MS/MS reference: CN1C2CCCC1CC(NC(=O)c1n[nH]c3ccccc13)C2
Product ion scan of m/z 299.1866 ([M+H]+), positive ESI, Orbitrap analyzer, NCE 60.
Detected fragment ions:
m/z: 44.0493 67.0538 70.0647 79.0538 81.0694 82.0647 84.0804 96.0803 97.0882 107.0851 110.0960 112.1116 124.1116 138.1273 145.0392
relative abundance: 4 6 70 40 28 6 6 16 14 7 5 11 7 100 40
